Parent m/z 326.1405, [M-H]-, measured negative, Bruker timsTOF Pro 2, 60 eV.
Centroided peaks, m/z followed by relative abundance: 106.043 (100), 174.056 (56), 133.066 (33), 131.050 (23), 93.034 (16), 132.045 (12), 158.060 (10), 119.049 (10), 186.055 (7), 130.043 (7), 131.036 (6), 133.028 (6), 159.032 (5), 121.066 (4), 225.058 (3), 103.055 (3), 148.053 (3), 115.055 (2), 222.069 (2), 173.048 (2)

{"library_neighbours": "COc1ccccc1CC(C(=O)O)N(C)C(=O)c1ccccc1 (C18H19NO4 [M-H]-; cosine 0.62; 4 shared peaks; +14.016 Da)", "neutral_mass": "327.1471", "formula": "C19H21NO4", "groups": "amide, alcohol, methoxy, benzene ring", "smiles": "COc1cc(C(=O)NC2(CO)COc3ccccc3C2)ccc1C"}
